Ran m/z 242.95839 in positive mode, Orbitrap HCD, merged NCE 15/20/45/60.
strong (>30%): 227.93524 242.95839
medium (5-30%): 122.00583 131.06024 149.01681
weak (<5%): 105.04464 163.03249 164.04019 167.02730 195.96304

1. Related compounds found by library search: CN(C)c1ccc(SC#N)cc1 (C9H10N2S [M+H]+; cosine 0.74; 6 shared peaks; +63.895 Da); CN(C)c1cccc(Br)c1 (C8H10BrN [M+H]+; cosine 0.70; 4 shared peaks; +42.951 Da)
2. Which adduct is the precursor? [M+H]+
3. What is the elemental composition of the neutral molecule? C8H7BrN2S
4. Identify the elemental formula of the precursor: C8H8BrN2S+
5. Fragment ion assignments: 227.93524 C7H5BrN2S+; 195.96304 C7H5BrN2+; 149.01681 C7H5N2S+
6. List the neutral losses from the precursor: CH3 (a methyl radical) to 227.93524
7. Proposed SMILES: c1(Br)ccc2nc(SC)[nH]c2c1
8. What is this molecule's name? 6-bromo-2-methylsulfanyl-1H-benzimidazole
